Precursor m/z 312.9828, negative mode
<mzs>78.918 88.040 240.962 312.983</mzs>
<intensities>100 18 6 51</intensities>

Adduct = [M-H]-
Formula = C11H11BrN2O4
Smiles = CC(O)C(=O)NN=Cc1cc2c(cc1Br)OCO2
Instrument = Orbitrap ID-X
Collision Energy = 20% (normalized)
